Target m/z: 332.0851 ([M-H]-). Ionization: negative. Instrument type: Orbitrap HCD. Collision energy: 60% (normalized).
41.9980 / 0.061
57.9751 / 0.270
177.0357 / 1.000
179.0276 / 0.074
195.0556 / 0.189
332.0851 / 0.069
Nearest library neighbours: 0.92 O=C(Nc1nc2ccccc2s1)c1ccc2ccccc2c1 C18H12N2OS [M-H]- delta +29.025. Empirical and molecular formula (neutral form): C19H15N3OS. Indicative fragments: 41.9980 = cyanate. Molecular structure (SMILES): Cc1cc(C)c2sc(NC(=O)c3ccc4ccccc4c3)nc2n1.
